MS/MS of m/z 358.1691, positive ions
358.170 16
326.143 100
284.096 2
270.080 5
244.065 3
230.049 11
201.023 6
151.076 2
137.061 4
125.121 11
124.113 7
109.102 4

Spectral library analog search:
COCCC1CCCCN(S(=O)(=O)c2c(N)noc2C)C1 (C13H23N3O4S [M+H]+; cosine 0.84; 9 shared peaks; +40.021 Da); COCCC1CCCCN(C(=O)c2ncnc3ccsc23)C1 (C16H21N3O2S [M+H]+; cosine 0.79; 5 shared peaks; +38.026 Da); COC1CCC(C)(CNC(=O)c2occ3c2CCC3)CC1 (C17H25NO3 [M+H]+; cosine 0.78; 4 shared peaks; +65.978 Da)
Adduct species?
[M+H]+
Which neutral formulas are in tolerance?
C17H27NO5S (+2.3 ppm), C18H28FNOS2 (+6.1 ppm), C13H21ClFN9 (+7.2 ppm); 53 CHNOPSFCl formulas within 10 ppm
Identify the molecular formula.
C17H27NO5S
Neutral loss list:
CH4O (methanol) to 326.143
Please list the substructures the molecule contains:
methoxy; sulfonamide; benzene ring
Annotated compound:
1-(3,5-dimethoxybenzenesulfonyl)-3-(2-methoxyethyl)azepane
Molecular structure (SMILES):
C(CC1CCCCN(S(=O)(=O)c2cc(OC)cc(OC)c2)C1)OC
Instrument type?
Bruker timsTOF Pro 2
Collision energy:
20 eV
CCS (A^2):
178.3
